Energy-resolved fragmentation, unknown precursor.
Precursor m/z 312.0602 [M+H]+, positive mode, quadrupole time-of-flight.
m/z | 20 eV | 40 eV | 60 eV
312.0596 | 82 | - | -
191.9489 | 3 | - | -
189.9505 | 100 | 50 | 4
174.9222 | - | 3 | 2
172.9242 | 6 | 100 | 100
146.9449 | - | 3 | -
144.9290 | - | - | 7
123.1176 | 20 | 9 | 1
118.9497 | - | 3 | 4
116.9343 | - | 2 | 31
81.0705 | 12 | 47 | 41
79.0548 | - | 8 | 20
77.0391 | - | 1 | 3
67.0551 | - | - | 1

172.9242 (C5H2BrO2+) becomes the base peak at high energy, while 189.9505 (C5H5BrNO2+) holds that role at low energy.
Formula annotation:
C14H18BrNO2
What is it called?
N-(1-{bicyclo[2.2.1]heptan-2-yl}ethyl)-5-bromofuran-2-carboxamide
Elucidated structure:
CC(NC(=O)c1ccc(Br)o1)C1CC2CCC1C2
